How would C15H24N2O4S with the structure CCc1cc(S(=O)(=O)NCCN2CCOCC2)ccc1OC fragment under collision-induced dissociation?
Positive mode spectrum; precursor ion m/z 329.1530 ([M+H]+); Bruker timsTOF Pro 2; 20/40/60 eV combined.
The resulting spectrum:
S (30-100%): 329.1537 114.0922. M (5-30%): 100.0766 135.0814 103.0551 105.0708 199.0428 79.0546 91.0551 77.0390 151.0762 70.0656.
